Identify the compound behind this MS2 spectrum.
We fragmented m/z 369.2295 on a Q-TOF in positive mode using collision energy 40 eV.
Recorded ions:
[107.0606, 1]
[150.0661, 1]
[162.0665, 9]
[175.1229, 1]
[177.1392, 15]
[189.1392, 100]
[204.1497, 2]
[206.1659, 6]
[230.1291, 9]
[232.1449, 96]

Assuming [M+H]+, what neutral mass results? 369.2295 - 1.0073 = 368.2222 Da.
Neutral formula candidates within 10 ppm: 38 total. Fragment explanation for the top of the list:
C14H28N10S +0.8 ppm, 100%
C21H28N4O2 +2.7 ppm, 100%
C16H29ClN8 +5.0 ppm, 100%
C16H26F2N8 -7.1 ppm, 100%
C19H27F3N4 +9.3 ppm, 100%
C21H28N4O2 or C14H28N10S? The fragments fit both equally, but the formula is C21H28N4O2 (+2.7 ppm, RDBE 10).
Breaking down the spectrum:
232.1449 C13H18N3O+, loss of C8H11NO
230.1291 C13H16N3O+, loss of C8H13NO
189.1392 C12H17N2+, loss of C9H12N2O2
177.1392 C11H17N2+, loss of C10H12N2O2
162.0665 C8H8N3O+, loss of C13H21NO
Substructures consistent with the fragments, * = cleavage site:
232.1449 *C(=O)NCc1ccc(N2CCC(C)CC2)nc1
230.1291 *C(=O)NCc1ccc(N2CCC(C)CC2)nc1
189.1392 *Cc1ccc(N2CCC(C)CC2)nc1
177.1392 *c1ccc(N2CCC(C)CC2)nc1
Output: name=1-(2-hydroxy-1-phenylethyl)-3-{[6-(4-methylpiperidin-1-yl)pyridin-3-yl]methyl}urea; formula=C21H28N4O2; smiles=c1(C(CO)NC(=O)NCc2ccc(N3CCC(C)CC3)nc2)ccccc1
